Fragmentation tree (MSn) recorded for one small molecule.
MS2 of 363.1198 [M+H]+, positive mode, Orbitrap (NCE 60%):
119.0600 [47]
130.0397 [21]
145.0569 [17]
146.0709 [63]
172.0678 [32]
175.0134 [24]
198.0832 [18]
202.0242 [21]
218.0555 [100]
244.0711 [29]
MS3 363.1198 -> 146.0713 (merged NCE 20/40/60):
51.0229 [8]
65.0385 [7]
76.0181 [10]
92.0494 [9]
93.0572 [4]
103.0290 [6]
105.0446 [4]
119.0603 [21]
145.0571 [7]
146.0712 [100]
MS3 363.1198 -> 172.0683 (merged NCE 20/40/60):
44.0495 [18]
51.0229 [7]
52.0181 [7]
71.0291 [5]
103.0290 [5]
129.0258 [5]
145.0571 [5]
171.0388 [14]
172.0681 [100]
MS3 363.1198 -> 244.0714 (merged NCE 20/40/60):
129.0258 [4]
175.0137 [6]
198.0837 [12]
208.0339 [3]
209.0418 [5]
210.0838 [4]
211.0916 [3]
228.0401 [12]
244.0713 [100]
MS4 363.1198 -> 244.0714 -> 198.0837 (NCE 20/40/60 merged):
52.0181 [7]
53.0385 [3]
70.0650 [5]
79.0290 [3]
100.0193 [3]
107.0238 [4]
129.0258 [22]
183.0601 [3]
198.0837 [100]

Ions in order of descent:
C16H17F2N6S+ -(C8H9F2N3S)-> C8H8N3+
C16H17F2N6S+ -(C9H9N3S)-> C7H8F2N3+
C16H17F2N6S+ -(C6H5N3)-> C10H12F2N3S+ -(CH2S)-> C9H10F2N3+
{"formula": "C16H16F2N6S", "smiles": "C1CN(c2cc(C(F)F)nc(SC)n2)CCN1c1ccc(C#N)nc1"}
